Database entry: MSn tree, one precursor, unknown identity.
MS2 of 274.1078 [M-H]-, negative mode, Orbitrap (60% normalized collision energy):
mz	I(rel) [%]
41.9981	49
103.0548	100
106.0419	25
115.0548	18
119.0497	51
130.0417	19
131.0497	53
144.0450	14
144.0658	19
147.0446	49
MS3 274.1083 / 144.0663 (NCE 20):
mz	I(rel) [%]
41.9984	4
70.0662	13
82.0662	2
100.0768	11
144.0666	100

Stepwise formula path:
C15H16NO4-, minus C9H6O gives C6H10NO3-
Anyone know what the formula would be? C15H17NO4
Structure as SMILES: O=C(O)CC1CN(C(=O)C2Cc3ccccc32)CCO1
